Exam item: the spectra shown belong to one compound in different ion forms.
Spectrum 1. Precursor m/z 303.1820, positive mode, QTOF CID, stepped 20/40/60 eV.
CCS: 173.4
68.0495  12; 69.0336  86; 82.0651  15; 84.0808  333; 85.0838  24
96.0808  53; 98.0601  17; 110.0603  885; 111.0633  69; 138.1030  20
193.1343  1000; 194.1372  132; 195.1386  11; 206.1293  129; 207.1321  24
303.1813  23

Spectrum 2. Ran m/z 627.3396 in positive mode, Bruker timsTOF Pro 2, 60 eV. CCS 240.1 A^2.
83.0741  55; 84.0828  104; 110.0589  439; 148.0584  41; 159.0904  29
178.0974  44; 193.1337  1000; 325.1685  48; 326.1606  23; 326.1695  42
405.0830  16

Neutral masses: 302.1747 from 303.1820 as [M+H]+; 302.1752 from 627.3396 as [2M+Na]+.
FORMULA	C16H22N4O2
FRAGMENTS	from the [2M+Na]+ precursor, 193.1337 C11H17N2O+, 178.0974 C9H12N3O+, 110.0589 C6H8NO+, 84.0828 C5H10N+, 83.0741 C5H9N+
SMILES	Cc1nc(CN2CCCCC2c2noc(C3CC3)n2)oc1C
